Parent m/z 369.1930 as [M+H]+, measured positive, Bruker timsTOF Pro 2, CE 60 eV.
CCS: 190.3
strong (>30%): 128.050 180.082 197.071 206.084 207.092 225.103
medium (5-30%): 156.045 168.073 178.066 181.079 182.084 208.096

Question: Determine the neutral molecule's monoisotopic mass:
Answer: 368.1848
Question: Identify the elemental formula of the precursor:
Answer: C20H25N4O3+
Question: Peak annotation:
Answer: 207.092 C14H11N2+, 206.084 C14H10N2+, 128.050 C9H6N+
Question: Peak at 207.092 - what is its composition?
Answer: C14H11N2+
Question: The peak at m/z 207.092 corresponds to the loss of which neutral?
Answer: C6H14N2O3
Question: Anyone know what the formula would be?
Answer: C20H24N4O3
Question: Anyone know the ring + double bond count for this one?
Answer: 11
Question: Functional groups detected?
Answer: amide, carbamate, benzene ring, pyridine, pyrrolidine
Question: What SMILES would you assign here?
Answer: O=C(NCCCN1CCOC1=O)c1cc2ccccc2nc1N1CCCC1
